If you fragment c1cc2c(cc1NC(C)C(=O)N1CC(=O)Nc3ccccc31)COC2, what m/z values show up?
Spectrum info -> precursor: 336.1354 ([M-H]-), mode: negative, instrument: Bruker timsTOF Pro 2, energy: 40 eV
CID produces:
106.0664	19
117.0457	100
129.0454	20
132.0324	5
133.0403	96
134.0610	16
145.0406	49
145.0784	4
147.0570	72
201.0654	15
201.0708	11
CCS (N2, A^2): 181.3
